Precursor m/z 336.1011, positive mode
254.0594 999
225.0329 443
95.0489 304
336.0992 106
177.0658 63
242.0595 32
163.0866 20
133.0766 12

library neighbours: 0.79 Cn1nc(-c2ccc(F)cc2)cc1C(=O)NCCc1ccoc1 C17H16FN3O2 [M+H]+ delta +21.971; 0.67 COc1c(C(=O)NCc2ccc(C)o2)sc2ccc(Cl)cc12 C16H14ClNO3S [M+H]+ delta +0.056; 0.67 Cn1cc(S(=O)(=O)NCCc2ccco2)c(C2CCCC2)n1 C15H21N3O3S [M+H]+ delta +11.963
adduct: [M+H]+
formula: C15H17N3O4S
precursor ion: C15H18N3O4S+
fragments: 254.0594 C10H12N3O3S+, 242.0595 C9H12N3O3S+, 225.0329 C9H9N2O3S+, 95.0489 C6H7O+
smiles: Cc1ccc(CNS(=O)(=O)c2ccc(-c3n[nH]c(C)c3C)o2)o1
name: 5-(3,4-DIMETHYL-1H-PYRAZOL-5-YL)-N-[(5-METHYLFURAN-2-YL)METHYL]FURAN-2-SULFONAMIDE
instrument: Orbitrap ID-X
collision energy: 15% (normalized)
